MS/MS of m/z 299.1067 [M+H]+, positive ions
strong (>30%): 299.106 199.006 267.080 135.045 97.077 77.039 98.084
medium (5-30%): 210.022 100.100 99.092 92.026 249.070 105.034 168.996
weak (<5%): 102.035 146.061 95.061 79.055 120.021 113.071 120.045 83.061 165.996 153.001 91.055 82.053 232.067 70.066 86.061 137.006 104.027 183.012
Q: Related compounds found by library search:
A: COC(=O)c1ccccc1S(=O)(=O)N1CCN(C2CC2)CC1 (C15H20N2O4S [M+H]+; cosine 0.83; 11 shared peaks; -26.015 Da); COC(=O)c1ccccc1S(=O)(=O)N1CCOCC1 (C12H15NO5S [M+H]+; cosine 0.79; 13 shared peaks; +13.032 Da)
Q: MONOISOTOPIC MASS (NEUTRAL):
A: 298.0987
Q: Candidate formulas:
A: C10H19FN2O5S (-1.5 ppm), C13H18N2O4S (+2.3 ppm), C16H14F4O (+4.5 ppm); 44 CHNOPSFCl formulas within 10 ppm
Q: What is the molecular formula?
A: C13H18N2O4S
Q: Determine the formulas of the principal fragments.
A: 267.080 C12H15N2O3S+, 199.006 C8H7O4S+, 135.045 C8H7O2+, 97.077 C5H9N2+, 77.039 C6H5+
Q: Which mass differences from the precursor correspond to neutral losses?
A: CH4O (methanol) to 267.080
Q: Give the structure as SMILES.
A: O=S(=O)(c1ccccc1C(=O)OC)N1CCN(C)CC1
Q: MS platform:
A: Bruker timsTOF Pro 2
Q: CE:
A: stepped 20/40/60 eV
Q: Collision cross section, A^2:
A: 160.3
